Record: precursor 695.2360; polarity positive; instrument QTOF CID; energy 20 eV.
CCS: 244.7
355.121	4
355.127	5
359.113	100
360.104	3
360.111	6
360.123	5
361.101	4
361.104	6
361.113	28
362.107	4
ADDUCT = [2M+Na]+
FORMULA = C17H21ClN2O3
